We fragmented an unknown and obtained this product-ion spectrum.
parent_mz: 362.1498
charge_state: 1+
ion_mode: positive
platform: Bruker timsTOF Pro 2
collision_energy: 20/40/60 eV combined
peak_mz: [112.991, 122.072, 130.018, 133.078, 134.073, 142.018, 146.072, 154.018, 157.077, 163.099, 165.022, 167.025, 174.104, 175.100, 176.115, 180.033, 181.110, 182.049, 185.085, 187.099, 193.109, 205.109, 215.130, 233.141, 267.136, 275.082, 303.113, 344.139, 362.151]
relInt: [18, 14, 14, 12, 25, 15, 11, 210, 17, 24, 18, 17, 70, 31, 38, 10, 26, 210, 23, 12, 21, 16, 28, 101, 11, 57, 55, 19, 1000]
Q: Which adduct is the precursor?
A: [M+H]+
Q: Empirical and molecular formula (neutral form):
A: C16H20ClN7O
Q: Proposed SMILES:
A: CNC(=O)c1nc(C)c(C)c(N2CCC(Nc3ncc(Cl)cn3)C2)n1
